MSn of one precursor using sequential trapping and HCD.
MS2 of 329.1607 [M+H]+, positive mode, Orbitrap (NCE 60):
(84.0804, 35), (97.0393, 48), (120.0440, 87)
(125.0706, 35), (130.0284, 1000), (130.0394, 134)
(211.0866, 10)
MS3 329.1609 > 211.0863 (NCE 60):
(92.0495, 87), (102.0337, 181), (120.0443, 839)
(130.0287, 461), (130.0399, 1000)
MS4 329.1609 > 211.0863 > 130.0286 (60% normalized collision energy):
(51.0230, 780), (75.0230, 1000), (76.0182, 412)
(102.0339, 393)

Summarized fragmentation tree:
C17H21N4O3+ -(C4H10N2O2)-> C13H11N2O+ -(C5H7N)-> C8H4NO+
Molecular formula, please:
C17H20N4O3
Predicted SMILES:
COCCN1C(=O)NC2CN(C(=O)c3cccc(C#N)c3)CCC21
